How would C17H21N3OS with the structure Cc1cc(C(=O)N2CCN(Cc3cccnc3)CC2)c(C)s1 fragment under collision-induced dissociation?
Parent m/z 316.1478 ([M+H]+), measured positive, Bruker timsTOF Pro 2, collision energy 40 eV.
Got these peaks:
above 30% of base peak	139.0219 [C7H7OS+]
5-30%	111.0268 [C6H7S+] 141.0184
below 5%	77.0387 [C6H5+] 78.0458 94.0652 [C6H8N+]
